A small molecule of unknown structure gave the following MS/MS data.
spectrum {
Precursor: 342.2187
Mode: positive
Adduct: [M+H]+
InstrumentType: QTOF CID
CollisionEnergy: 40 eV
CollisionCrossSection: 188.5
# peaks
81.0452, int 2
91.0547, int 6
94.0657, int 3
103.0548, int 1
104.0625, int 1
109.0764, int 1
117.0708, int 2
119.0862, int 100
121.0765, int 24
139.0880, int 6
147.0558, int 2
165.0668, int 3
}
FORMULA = C20H27N3O2
GROUPS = amide, benzene ring, pyrazole
SMILES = Cc1ccc(CNC(=O)C2CCOC2c2ccnn2C(C)C)c(C)c1
